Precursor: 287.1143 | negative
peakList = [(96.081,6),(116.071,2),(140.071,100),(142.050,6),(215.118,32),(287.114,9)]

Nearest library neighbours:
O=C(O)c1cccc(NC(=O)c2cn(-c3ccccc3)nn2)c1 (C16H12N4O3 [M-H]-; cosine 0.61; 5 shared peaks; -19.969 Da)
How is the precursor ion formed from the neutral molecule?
[M-H]-
Formulas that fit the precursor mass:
C14H24O2S2 (-0.7 ppm), C14H16N4O3 (-2.3 ppm), C13H20O7 (+2.3 ppm), C11H22F2O4S (+3.1 ppm); 14 CHNOPSFCl formulas within 5 ppm
Which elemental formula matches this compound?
C14H16N4O3
Exercise: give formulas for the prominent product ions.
142.050 C6H8NO3-
Suggested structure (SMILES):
CC(C)C(NC(=O)c1cn(-c2ccccc2)nn1)C(=O)O
Instrument:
Orbitrap ID-X
Collision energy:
NCE 15
